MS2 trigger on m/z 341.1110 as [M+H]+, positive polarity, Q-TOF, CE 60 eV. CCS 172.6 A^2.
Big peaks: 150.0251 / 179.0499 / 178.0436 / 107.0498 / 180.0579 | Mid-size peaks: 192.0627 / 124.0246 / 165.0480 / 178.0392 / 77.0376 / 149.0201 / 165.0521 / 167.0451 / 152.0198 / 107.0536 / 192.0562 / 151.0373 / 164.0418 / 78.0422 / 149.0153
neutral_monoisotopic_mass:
340.1028
Elemental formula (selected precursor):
C14H21N4O2S2+
Annotate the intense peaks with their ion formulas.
180.0579 C8H10N3S+, 149.0153 C7H5N2S+
The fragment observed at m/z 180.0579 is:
C8H10N3S+
Fragment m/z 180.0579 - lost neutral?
C6H11NO2S
Proposed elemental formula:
C14H20N4O2S2
Total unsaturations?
7
Groups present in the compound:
sulfone; tertiary amine; piperazine; thiophene; pyrimidine
Identify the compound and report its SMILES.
Cc1csc2ncnc(N3CCN(CCS(C)(=O)=O)CC3)c12
